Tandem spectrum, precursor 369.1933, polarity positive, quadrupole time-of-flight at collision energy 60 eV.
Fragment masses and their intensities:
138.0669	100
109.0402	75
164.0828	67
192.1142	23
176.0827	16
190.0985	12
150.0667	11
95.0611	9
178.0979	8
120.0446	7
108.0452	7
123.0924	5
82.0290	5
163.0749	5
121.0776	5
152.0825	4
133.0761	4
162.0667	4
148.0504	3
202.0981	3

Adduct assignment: [M+H]+
Chemical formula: C20H24N4O3
Any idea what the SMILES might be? COc1ccnc(N2CCC(C(=O)N3c4ccccc4OCC3C)CC2)n1
